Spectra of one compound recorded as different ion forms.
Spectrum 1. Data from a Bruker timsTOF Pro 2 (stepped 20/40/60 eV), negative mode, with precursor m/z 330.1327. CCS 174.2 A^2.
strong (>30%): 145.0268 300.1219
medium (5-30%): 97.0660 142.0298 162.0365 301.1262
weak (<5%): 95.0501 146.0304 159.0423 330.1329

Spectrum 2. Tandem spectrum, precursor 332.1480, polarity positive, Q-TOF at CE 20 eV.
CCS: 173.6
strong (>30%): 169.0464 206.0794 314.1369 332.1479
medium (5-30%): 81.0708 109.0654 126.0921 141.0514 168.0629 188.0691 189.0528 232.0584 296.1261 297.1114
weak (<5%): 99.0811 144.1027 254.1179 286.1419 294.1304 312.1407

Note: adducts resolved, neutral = 331.1400 from 330.1327 as [M-H]-, 331.1407 from 332.1480 as [M+H]+.
- Suggest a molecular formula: C16H20F3NO3
- Identify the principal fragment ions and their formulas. from the [M-H]- precursor, 300.1219 C15H17F3NO2-; 162.0365 C9H5FNO-; 145.0268 C7H4F3-; 142.0298 C9H4NO-; 97.0660 C6H9O-
- Which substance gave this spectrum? 1-hydroxy-N-{2-hydroxy-1-[2-(trifluoromethyl)phenyl]ethyl}cyclohexane-1-carboxamide
- Tentative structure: c1cccc(C(CO)NC(=O)C2(O)CCCCC2)c1C(F)(F)F
